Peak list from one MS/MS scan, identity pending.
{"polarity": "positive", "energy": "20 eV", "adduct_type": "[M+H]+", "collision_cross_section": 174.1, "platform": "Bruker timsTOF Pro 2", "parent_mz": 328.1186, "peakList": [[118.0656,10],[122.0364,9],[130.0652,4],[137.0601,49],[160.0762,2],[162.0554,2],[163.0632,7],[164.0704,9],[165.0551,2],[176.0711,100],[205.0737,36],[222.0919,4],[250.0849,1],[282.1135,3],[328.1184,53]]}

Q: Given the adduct [M+H]+, what is the neutral mass? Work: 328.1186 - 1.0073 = 327.1113 Da.
Accurate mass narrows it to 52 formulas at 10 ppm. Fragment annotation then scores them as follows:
C11H17N7O3S -0.1 ppm, 100%
C18H17NO5 +2.0 ppm, 100%
C13H18ClN5O3 +4.6 ppm, 100%
C12H18N5O4P +5.1 ppm, 100%
Tied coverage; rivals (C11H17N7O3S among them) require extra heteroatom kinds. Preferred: C18H17NO5, +2.0 ppm, RDBE 11.
Product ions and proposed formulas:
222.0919 C15H12NO+, loss of C3H6O4
205.0737 C11H11NO3+, loss of C7H7O2
176.0711 C10H10NO2+, loss of C8H8O3
164.0704 C9H10NO2+, loss of C9H8O3
163.0632 C9H9NO2+, loss of C9H9O3
137.0601 C8H9O2+, loss of C10H9NO3
130.0652 C9H8N+, loss of C9H10O5
122.0364 C7H6O2+, loss of C11H12NO3
118.0656 C8H8N+, loss of C10H10O5
Bond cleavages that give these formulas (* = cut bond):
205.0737 *CC(=O)N1CC(C(=O)O)c2ccccc21
176.0711 *OCC(=O)N1CC(*)c2ccccc21
164.0704 *N1CC(C(=O)O)c2ccccc21
163.0632 *N1CC(C(=O)O)c2ccccc21
Final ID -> COc1ccccc1OCC(=O)N1CC(C(=O)O)c2ccccc21 | C18H17NO5
